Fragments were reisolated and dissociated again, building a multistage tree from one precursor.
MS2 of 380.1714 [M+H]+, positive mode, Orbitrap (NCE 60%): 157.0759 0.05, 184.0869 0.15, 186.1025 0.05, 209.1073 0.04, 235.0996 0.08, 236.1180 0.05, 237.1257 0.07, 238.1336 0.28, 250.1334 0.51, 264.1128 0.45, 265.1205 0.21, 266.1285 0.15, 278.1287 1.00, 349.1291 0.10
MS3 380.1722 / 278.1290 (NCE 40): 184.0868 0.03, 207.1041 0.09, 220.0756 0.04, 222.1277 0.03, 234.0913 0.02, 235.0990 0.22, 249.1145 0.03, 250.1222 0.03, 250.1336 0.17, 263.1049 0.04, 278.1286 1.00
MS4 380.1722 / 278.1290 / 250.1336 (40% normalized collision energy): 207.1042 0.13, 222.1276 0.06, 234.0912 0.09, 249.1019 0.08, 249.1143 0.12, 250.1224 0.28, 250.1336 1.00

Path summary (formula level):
C20H22N5O3+, minus C3H6N2O2 gives C17H16N3O+, minus CO gives C16H16N3+
Molecular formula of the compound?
C20H21N5O3
Report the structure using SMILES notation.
CNC(=O)NC(=O)Cn1c2c(c(=O)n3nc(-c4cccc(C)c4)cc13)CCC2
